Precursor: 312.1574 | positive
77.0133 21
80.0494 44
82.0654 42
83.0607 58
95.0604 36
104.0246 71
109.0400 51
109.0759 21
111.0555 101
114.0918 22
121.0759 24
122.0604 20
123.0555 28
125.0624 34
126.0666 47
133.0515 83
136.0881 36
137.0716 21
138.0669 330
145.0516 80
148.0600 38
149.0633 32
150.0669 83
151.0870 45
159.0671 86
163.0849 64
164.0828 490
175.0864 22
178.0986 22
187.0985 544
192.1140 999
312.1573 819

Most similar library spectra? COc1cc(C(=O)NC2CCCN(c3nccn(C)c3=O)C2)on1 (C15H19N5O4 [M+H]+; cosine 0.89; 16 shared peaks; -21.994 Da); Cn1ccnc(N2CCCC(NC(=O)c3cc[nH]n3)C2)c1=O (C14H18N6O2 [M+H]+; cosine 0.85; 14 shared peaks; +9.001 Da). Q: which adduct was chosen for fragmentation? [M+H]+. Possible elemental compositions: C15H17N7O (+2.1 ppm), C14H27ClFNOS (+4.9 ppm), C20H19F2N (+5.0 ppm), C17H23F2NS (-5.8 ppm), C12H23F2N3O2S (+7.1 ppm); 31 CHNOPSFCl formulas within 10 ppm. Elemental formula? C15H17N7O. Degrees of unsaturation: 11. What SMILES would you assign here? Cn1ccnc(N2CCCC(Nc3cnc(C#N)cn3)C2)c1=O. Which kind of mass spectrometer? Bruker timsTOF Pro 2. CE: stepped 20/40/60 eV. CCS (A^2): 173.5.
